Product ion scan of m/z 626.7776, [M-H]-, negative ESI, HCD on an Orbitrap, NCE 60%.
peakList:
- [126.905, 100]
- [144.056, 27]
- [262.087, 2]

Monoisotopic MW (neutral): 627.7853. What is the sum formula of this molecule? C12H11I3N2O4. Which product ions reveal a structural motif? 126.905 = iodide. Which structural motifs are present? carboxylic acid, amide, benzene ring. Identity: Metrizoic acid. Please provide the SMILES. CC(=O)Nc1c(I)c(C(=O)O)c(I)c(N(C)C(C)=O)c1I.
